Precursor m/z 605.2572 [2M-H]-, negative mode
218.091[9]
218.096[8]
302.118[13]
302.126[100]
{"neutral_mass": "303.1331", "formula": "C14H17N5O3", "instrument": "Bruker timsTOF Pro 2", "collision_energy": "40 eV", "ccs": "249.9"}
